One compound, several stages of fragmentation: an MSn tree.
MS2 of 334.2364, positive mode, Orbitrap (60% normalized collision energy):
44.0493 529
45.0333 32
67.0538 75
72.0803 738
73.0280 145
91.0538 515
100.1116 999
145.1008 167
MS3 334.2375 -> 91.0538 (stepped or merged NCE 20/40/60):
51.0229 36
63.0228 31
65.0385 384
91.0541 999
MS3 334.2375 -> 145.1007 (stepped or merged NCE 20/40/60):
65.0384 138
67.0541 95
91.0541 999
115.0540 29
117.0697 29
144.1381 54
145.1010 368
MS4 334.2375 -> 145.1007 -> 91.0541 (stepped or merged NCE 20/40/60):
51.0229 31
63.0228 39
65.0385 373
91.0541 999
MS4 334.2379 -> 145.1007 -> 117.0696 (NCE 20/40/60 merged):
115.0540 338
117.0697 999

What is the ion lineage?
C20H32NO3+ -(C13H25NO3)-> C7H7+
C20H32NO3+ -(C9H19NO3)-> C11H13+ -(C4H6)-> C7H7+
C20H32NO3+ -(C9H19NO3)-> C11H13+ -(C2H4)-> C9H9+
{"adduct": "[M+H]+", "formula": "C20H31NO3", "smiles": "CCN(CC)CCOCCOC(=O)C1(c2ccccc2)CCCC1", "name": "carbetapentane"}
